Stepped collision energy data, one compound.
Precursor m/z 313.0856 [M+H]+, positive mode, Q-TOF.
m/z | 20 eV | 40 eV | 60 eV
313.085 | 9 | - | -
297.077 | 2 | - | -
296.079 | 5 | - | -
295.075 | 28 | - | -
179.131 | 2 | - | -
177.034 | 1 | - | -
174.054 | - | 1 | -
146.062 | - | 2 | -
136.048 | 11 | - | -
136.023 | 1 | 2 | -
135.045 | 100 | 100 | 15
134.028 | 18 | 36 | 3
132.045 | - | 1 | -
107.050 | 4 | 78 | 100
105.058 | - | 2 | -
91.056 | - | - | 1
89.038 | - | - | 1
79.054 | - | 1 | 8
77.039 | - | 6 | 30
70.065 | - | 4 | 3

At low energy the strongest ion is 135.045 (C8H7O2+), but at high energy 107.050 (C7H7O+) outgrows it.
fragments	295.075 C13H15N2O4S+; 135.045 C8H7O2+; 134.028 C4H8NO2S+; 107.050 C7H7O+; 77.039 C6H5+
formula	C13H16N2O5S
smiles	O=C(CN1CCCS1(=O)=O)NCc1ccc(C(=O)O)cc1
